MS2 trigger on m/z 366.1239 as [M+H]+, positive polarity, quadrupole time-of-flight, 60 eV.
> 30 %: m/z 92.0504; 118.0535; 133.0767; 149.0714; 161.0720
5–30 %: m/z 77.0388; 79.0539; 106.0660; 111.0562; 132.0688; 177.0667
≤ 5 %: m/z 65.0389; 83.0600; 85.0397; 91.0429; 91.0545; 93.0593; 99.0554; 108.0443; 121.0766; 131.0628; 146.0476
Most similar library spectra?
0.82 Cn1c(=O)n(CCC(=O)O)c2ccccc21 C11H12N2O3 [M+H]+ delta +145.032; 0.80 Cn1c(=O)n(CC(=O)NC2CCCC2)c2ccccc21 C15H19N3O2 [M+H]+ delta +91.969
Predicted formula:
C15H19N5O4S
Precursor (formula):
C15H20N5O4S+
Please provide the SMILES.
O=S(=O)(c1ccc2c(c1)n(C)c(=O)n2C)N1CCN2C(=O)NCC2C1
